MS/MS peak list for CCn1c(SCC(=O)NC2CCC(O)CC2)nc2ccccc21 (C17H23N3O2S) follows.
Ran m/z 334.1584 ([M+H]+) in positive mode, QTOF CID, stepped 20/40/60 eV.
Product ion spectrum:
79.0541: 3 (C6H7+)
81.0699: 6 (C6H9+)
119.0610: 17 (C7H7N2+)
150.0250: 7 (C7H6N2S+)
157.0768: 8
163.0330: 13 (C8H7N2S+)
177.0485: 14 (C9H9N2S+)
178.0556: 7 (C9H10N2S+)
191.0644: 28 (C10H11N2S+)
219.0593: 100 (C11H11N2OS+)
221.0564: 5
334.1595: 58 (C17H24N3O2S+)
CCS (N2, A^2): 186.7
